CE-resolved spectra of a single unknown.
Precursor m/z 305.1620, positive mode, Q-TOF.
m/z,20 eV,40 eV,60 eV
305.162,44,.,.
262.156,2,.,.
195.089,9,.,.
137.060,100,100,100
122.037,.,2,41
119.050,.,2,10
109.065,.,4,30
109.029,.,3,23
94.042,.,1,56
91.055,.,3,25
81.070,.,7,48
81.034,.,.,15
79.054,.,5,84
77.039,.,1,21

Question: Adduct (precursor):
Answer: [M+H]+
Question: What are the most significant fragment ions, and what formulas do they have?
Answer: 137.060 C8H9O2+, 119.050 C8H7O+, 109.065 C7H9O+, 94.042 C4H4N3+, 91.055 C7H7+, 81.070 C6H9+, 81.034 C5H5O+, 79.054 C6H7+
Question: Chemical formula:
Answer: C15H20N4O3
Question: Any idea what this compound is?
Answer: 5-{1-[2-(propan-2-yl)furan-3-carbonyl]piperidin-3-yl}-1,3,4-oxadiazol-2-amine
Question: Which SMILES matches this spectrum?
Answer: CC(C)c1occc1C(=O)N1CCCC(c2nnc(N)o2)C1
